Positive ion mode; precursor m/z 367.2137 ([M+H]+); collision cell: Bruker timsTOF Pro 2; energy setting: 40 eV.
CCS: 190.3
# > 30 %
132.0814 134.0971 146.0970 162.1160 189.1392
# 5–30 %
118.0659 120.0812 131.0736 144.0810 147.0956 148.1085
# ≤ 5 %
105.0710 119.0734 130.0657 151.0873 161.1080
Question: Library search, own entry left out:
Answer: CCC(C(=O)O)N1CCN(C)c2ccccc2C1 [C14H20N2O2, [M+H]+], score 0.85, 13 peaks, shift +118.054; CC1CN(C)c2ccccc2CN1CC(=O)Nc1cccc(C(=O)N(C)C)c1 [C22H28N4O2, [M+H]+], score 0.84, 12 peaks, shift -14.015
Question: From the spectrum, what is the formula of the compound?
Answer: C21H26N4O2
Question: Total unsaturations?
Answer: 11
Question: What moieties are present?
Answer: amide; tertiary amine; aniline nitrogen; benzene ring
Question: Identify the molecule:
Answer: N-methyl-3-[2-(1-methyl-2,3,4,5-tetrahydro-1H-1,4-benzodiazepin-4-yl)propanamido]benzamide
Question: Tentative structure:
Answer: c1ccc(NC(=O)C(C)N2CCN(C)c3ccccc3C2)cc1C(=O)NC
